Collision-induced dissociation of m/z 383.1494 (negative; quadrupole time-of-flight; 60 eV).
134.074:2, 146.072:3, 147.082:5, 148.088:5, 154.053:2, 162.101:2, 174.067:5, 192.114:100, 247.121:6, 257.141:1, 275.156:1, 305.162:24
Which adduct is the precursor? [M+Cl]-. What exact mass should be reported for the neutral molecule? 348.1798. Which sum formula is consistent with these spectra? C17H24N4O4. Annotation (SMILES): Cc1nc(N2CCOCC2)ccc1NC(=O)C1COCCN1C(C)=O.
